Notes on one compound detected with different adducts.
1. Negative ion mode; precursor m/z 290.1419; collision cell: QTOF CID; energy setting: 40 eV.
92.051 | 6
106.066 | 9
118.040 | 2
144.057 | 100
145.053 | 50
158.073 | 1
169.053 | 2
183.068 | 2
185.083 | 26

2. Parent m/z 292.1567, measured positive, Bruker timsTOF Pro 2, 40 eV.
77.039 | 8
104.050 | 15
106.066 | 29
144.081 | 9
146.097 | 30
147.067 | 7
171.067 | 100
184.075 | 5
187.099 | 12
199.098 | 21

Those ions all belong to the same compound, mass 291.1492 from 290.1419 as [M-H]-, 291.1494 from 292.1567 as [M+H]+.
Question: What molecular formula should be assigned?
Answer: C17H17N5
Question: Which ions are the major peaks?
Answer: from the [M+H]+ precursor, 199.098 C11H11N4+, 171.067 C9H7N4+, 146.097 C10H12N+, 106.066 C7H8N+, 104.050 C7H6N+
Question: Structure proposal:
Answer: c1ccc(N2CCC(Nc3ccc4nccnc4n3)C2)cc1
